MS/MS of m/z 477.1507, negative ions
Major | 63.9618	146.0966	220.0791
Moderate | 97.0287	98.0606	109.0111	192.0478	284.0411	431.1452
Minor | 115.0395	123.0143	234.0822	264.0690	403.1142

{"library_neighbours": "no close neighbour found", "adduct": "[M+HCOO]-", "candidate_formulas": "C14H25Cl2F3N8 (-1.5 ppm), C20H27F3N2OS2 (+1.9 ppm), C22H28N2O3S2 (-3.8 ppm); 104 CHNOPSFCl formulas within 5 ppm", "formula": "C22H28N2O3S2", "groups": "amide, sulfonamide, benzene ring, thiophene", "smiles": "CCc1ccc(C(C)NS(=O)(=O)c2cc3c(s2)CCN(C(=O)C2CCC2)C3)cc1", "name": "5-CYCLOBUTANECARBONYL-N-[1-(4-ETHYLPHENYL)ETHYL]-4H,5H,6H,7H-THIENO[3,2-C]PYRIDINE-2-SULFONAMIDE", "instrument": "Orbitrap ID-X", "collision_energy": "NCE 60%"}
